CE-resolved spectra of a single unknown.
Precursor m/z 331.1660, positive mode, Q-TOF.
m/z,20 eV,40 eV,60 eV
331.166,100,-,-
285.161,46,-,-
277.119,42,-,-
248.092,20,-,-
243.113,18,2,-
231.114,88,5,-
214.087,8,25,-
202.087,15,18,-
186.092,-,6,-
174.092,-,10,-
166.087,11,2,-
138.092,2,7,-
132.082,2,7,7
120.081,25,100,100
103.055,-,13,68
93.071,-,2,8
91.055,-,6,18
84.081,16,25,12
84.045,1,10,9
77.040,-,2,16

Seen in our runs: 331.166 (C18H23N2O4+) tops the low-energy scan, 120.081 (C8H10N+) tops the high-energy scan.
Question: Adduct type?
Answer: [M+H]+
Question: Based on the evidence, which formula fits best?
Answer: C18H22N2O4
Question: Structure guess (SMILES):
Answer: O=C(NC(Cc1ccccc1)C(=O)O)C1CC(=O)N(CC2CC2)C1
